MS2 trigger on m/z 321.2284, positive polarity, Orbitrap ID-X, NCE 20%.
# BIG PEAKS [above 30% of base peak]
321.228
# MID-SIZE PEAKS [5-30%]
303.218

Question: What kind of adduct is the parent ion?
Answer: [M+H]+
Question: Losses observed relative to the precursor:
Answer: H2O (water) to 303.218
Question: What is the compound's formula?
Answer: C17H28N4O2
Question: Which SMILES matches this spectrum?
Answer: CN(CC1(O)CCCC1)c1cc(N2CCCC(CO)C2)ncn1
